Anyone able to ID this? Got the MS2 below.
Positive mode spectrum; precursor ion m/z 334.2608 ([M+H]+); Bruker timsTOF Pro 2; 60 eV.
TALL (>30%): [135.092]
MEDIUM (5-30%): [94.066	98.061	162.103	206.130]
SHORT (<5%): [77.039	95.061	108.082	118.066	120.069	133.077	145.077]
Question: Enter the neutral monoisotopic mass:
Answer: 333.2529
Question: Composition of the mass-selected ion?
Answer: C18H32N5O+
Question: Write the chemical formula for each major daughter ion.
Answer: 162.103 C9H12N3+; 135.092 C8H11N2+; 98.061 C5H8NO+
Question: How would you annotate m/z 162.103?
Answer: C9H12N3+
Question: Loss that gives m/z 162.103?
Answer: C9H20N2O
Question: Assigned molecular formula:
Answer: C18H31N5O
Question: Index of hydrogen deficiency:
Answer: 6
Question: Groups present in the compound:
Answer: amide; tertiary amine; piperazine; pyrazole
Question: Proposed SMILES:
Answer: Cn1ncc2c1CC(C(=O)NCCN1CCN(C)C(C)(C)C1)CC2
